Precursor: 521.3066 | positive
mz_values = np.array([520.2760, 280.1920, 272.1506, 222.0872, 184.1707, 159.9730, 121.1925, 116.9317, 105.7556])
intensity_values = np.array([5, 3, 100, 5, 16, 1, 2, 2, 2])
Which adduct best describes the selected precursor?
[2M+Na]+
What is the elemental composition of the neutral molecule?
C12H19N5O
Degree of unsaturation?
6
Instrument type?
Bruker timsTOF Pro 2
Which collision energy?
40 eV
CCS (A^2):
267.5
